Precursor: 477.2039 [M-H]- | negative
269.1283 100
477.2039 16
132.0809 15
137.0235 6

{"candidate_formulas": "C28H34N2OS2 (-0.2 ppm), C28H26N6O2 (-1.1 ppm), C27H30N2O6 (+1.7 ppm); 124 CHNOPSFCl formulas within 5 ppm", "formula": "C27H30N2O6", "precursor_ion": "C27H29N2O6-", "fragments": "269.1283 C16H17N2O2-, 137.0235 C7H5O3-, 132.0809 C9H10N-", "rdbe": "14", "smiles": "COc1ccc(CCNC(=O)COc2coc(CN3c4ccccc4CC3C)cc2=O)cc1OC", "instrument": "Orbitrap ID-X", "collision_energy": "NCE 20"}
